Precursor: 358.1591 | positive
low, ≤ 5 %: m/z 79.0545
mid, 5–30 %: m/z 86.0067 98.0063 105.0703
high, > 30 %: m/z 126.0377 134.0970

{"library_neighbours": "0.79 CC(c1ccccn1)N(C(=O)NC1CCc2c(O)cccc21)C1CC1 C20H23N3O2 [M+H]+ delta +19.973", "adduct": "[M+H]+", "candidate_formulas": "C11H25ClFN7OS (+1.2 ppm), C19H23N3O2S (+2.0 ppm), C13H25F2N3O4S (-4.4 ppm), C14H29FNO4PS (-5.8 ppm); 67 CHNOPSFCl formulas within 10 ppm", "formula": "C19H23N3O2S", "fragments": "134.0970 C9H12N+, 126.0377 C6H8NS+, 86.0067 C3H4NS+", "smiles": "Cc1cccc(N2CC(C(=O)NC(C)(C)c3nccs3)CC2=O)c1C", "instrument": "Bruker timsTOF Pro 2", "collision_energy": "60 eV", "ccs": "178.4"}
